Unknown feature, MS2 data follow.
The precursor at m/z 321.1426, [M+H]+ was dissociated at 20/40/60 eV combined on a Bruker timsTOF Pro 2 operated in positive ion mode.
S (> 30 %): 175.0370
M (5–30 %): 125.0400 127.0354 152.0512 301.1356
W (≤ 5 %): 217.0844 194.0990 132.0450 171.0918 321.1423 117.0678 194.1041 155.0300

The [M+H]+ assignment implies a neutral mass of 321.1426 - 1.0073 = 320.1353 Da.
Accurate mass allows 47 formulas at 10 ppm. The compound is C14H19F3N2O3 (+1.7 ppm, 5 rings plus double bonds).
My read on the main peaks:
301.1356 C14H19F2N2O3+, loss of hydrogen fluoride (FH)
217.0844 C11H12F3O+, loss of C3H8N2O2
175.0370 C8H6F3O+, loss of C6H14N2O2
127.0354 C7H5F2+, loss of C7H15FN2O3
Substructures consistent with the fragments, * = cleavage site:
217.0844 *Cc1ccc(OC(C)C)cc1C(F)(F)F
175.0370 *Cc1ccc(O*)cc1C(F)(F)F
The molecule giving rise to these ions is CC(C)Oc1ccc(CNC(=O)NCCO)c(C(F)(F)F)c1 (C14H19F3N2O3).
